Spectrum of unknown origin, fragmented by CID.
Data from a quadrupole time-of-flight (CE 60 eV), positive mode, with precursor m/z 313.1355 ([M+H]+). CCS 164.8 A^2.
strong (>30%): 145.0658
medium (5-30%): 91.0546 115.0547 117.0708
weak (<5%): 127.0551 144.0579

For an [M+H]+ ion, the uncharged species has mass 313.1355 - 1.0073 = 312.1282 Da.
There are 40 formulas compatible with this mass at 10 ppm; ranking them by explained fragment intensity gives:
C20H21ClO +0.4 ppm, 100%
C19H21O2P +1.0 ppm, 100%
C18H17FN2O2 +2.6 ppm, 100%
C10H16N8O4 -3.9 ppm, 100%
The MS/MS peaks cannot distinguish C18H17FN2O2 from C20H21ClO. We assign C18H17FN2O2 (+2.6 ppm error, RDBE 11).
Annotated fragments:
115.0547 C9H7+, loss of C9H11FN2O2
91.0546 C7H7+, loss of C11H11FN2O2; benzyl/tropylium
Fragments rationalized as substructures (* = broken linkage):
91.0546 *Cc1ccccc1*
The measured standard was 10-[(2-fluorophenyl)methyl]-9-methyl-8-oxa-10,12-diazatricyclo[7.3.1.0,2,7]trideca-2,4,6-trien-11-one (C18H17FN2O2), SMILES CC12CC(NC(=O)N1Cc1ccccc1F)c1ccccc1O2.
